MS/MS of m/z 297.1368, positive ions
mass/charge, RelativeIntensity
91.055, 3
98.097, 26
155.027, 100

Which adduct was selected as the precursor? [M+H]+
Computed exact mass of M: 296.1292
Possible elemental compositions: C15H21ClN2O2 (+1.2 ppm), C13H26ClO3P (-4.3 ppm), C10H18F6N2O (-9.5 ppm); 29 CHNOPSFCl formulas within 10 ppm
Based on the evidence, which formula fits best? C15H21ClN2O2
Please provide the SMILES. COc1ccc(CC(=O)N2CCC(N)CC2C)c(Cl)c1
Instrument: Bruker timsTOF Pro 2
Which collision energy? 40 eV
CCS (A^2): 167.3
